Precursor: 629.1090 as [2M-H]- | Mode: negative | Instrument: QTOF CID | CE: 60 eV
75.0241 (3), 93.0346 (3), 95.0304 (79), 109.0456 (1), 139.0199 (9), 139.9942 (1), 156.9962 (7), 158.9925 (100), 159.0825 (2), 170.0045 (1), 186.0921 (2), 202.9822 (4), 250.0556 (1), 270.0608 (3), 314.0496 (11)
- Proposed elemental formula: C13H14FNO5S
- Fragmentation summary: 202.9822 C7H4FO4S-, 158.9925 C6H4FO2S-, 139.0199 C7H4FO2-, 95.0304 C6H4F-
- Translate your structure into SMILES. O=C(O)c1ccc(S(=O)(=O)N2CC(O)(C3CC3)C2)c(F)c1
